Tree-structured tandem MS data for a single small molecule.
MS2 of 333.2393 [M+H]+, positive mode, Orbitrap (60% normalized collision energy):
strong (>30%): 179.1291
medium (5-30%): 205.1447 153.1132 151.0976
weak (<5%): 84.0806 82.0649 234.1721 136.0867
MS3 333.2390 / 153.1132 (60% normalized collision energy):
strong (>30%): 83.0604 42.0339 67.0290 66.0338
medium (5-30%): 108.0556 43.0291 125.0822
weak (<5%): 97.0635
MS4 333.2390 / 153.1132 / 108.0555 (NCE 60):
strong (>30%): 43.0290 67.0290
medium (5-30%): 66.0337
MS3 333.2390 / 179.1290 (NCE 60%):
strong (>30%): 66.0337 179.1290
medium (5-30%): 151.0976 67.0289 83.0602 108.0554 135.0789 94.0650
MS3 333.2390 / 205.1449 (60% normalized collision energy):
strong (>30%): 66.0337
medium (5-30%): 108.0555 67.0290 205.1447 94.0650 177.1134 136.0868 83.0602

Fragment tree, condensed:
C17H29N6O+, minus C10H16N2O gives C7H13N4+, minus C2H7N gives C5H6N3+
C17H29N6O+, minus C8H14N2O gives C9H15N4+
C17H29N6O+, minus C6H12N2O gives C11H17N4+
FORMULA	C17H28N6O
SMILES	CCNc1cc(C)nc(N2CCN(CC(=O)N3CCCC3)CC2)n1
NAME	2-{4-[4-(ethylamino)-6-methylpyrimidin-2-yl]piperazin-1-yl}-1-(pyrrolidin-1-yl)ethan-1-one
